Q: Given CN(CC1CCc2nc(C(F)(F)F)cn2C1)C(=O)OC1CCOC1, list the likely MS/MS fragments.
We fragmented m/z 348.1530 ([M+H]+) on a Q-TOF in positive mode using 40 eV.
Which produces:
faint, 0-5% at m/z 348.1519 [C15H21F3N3O3+], 201.0639 [C9H8F3N2+], 171.0737, 163.0489 [C6H6F3N2+].
moderate, 5-30% at m/z 258.1057, 214.1161, 194.1098, 191.0799 [C8H10F3N2+], 183.0733 [C9H9F2N2+], 174.1034, 151.0677.
intense, 30-100% at m/z 278.1114 [C11H15F3N3O2+], 234.1220 [C10H15F3N3+], 203.0800 [C9H10F3N2+].
